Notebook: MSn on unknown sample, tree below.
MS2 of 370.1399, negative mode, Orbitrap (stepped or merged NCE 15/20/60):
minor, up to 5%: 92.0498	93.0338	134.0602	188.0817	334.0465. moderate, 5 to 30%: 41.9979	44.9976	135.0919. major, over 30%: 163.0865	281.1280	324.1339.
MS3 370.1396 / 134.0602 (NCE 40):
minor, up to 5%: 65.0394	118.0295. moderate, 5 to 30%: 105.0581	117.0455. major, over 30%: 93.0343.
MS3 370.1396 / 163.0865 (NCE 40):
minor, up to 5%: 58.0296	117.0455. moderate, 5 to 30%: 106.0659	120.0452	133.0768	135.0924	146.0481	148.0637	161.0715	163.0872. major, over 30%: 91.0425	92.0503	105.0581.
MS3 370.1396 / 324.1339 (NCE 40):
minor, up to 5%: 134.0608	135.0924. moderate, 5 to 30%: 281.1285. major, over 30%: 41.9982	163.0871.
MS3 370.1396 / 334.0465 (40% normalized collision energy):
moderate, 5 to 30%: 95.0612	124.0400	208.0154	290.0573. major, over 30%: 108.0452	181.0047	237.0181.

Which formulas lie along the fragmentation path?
C19H20N3O5-, minus C11H12N2O4 gives C8H8NO-
C19H20N3O5-, minus C10H9NO4 gives C9H11N2O-
C19H20N3O5-, minus CH2O2 gives C18H18N3O3-
C19H20N3O5-, minus C2H12 gives C17H8N3O5-
Adduct	[M+HCOO]-
Formula	C18H19N3O3
Smiles	CN(C)C(=O)c1cccc(NC(=O)NC2COc3ccccc32)c1
